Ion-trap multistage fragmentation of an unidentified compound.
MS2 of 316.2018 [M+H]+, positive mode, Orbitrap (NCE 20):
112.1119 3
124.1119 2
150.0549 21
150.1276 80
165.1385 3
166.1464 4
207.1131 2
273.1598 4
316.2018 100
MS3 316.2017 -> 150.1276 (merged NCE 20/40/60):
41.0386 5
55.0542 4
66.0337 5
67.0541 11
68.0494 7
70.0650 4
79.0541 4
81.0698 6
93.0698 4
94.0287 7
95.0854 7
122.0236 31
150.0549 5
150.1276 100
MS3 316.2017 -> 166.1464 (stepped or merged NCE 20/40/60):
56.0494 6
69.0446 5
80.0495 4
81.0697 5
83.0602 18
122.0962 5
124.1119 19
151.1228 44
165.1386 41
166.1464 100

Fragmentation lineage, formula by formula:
C18H26N3O2+ -(C8H10N2O2)-> C10H16N+
C18H26N3O2+ -(C8H8NO2)-> C10H18N2+
{"formula": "C18H25N3O2", "smiles": "CCOc1ccc(C(=O)N2CC(N3CC4CCCC4C3)C2)cn1"}
